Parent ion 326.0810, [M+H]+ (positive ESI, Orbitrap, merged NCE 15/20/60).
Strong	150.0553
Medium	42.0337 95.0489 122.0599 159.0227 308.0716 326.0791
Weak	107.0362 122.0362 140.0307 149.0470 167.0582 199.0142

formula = C13H15N3O5S
smiles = COc1ccc(C(=O)O)c(NS(=O)(=O)c2cn(C)nc2C)c1
